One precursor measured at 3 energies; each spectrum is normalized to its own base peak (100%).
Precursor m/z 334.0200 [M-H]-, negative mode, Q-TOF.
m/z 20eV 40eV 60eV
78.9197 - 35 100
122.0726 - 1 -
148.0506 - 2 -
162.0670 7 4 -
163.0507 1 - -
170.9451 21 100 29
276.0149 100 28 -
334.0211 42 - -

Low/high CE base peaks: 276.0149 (C12H11BrN3-) / 78.9197 (Br-).
MS2 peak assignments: 276.0149 C12H11BrN3-; 170.9451 C6H4BrO-; 78.9197 Br-. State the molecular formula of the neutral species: C14H14BrN3O2. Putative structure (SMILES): O=C(COc1ccc(Br)cc1)Nc1cc(C2CC2)n[nH]1.
